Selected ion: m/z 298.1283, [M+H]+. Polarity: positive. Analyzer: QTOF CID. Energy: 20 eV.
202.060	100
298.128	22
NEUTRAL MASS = 297.1201
FORMULA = C13H14F3N5
FRAGMENTS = 202.060 C8H7F3N3+
SMILES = FC(F)(F)c1ccnc(N2CC(n3nc(C)cc3C)C2)n1
NAME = 2-[3-(3,5-dimethyl-1H-pyrazol-1-yl)azetidin-1-yl]-4-(trifluoromethyl)pyrimidine
